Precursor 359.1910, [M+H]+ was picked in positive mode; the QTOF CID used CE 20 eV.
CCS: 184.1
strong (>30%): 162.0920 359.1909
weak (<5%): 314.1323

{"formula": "C19H26N4OS", "fragments": "314.1323 C17H20N3OS+; 162.0920 C10H12NO+", "groups": "amide; tertiary amine; benzene ring; piperazine; thiazole", "smiles": "CCc1cnc(N2CCN(C(=O)c3ccccc3CN(C)C)CC2)s1"}
